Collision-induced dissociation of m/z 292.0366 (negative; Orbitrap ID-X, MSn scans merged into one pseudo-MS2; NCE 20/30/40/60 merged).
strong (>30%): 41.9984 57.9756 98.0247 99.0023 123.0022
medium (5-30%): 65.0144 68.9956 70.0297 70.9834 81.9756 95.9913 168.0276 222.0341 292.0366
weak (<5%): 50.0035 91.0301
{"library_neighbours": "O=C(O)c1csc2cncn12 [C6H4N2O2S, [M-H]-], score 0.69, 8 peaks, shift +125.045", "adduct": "[M-H]-", "candidate_formulas": "C8H12F4NO4P (-0.4 ppm), C15H13ClFNS (-0.9 ppm), C8H17Cl2NO6 (+2.0 ppm), C10H10F3N3O2S (-2.4 ppm), C7H17ClNO7P (+2.6 ppm); 25 CHNOPSFCl formulas within 5 ppm", "formula": "C10H10F3N3O2S", "fragments": "123.0022 C5H3N2S-; 98.0247 C4H4NO2-; 70.0297 C3H4NO-; 68.9956 CF3-; 41.9984 CNO-", "smiles": "CC(O)(CNC(=O)c1csc2cncn12)C(F)(F)F"}
